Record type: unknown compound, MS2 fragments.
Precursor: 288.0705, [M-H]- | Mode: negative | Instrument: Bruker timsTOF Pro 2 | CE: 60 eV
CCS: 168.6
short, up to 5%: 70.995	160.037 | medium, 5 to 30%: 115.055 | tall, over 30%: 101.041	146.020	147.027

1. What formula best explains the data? C15H15NO3S
2. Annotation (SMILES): Cc1c(C(=O)N2CCCC2C(=O)O)sc2ccccc12
